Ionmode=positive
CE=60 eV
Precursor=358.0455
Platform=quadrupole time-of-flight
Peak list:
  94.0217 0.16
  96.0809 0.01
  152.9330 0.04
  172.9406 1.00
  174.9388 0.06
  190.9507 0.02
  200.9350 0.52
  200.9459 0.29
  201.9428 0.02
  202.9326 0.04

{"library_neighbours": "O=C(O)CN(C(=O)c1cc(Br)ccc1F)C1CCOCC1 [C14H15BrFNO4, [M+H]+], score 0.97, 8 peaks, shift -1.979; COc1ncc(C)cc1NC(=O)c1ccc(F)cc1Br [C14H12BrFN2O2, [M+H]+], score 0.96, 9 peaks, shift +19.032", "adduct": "[M+H]+", "formula": "C15H17BrFNO3", "fragments": "200.9350 C7H3BrFO+, 172.9406 C6H3BrF+, 152.9330 C6H2Br+, 94.0217 C6H3F+", "smiles": "O=C(O)CCC1CCCN(C(=O)c2ccc(Br)c(F)c2)C1"}
